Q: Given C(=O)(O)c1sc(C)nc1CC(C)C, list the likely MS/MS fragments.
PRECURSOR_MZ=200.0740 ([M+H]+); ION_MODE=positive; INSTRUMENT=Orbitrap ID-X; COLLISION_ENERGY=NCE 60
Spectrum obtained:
+++ (above 30% of base peak): 113.029 / 72.002 / 42.034
++ (5-30%): 157.019 / 114.037 / 97.010 / 73.010 / 70.995 / 58.995 / 57.070 / 44.979
